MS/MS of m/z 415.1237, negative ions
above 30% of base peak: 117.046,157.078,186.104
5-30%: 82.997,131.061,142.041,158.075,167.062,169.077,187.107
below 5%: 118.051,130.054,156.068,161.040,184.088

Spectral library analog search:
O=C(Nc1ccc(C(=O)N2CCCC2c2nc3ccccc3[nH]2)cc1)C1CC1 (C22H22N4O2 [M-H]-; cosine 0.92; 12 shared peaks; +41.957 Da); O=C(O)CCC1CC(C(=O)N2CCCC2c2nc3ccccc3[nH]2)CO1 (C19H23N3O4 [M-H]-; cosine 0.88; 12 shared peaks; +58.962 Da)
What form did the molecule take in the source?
[M-H]-
What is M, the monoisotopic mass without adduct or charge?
416.1307
Which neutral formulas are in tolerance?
C23H20N4O2S (+0.7 ppm), C21H25N2O3PS (-3.3 ppm), C22H25ClN2O2S (-3.7 ppm), C13H26Cl2N6O5 (-7.7 ppm); 203 CHNOPSFCl formulas within 10 ppm
Determine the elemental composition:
C23H20N4O2S
Key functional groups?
amide, benzene ring, pyrrolidine, thiophene, imidazole
Propose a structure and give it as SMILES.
O=C(Nc1ccc(C(=O)N2CCCC2c2nc3ccccc3[nH]2)cc1)c1cccs1
Instrument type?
Bruker timsTOF Pro 2
Which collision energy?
60 eV
CCS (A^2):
200.1
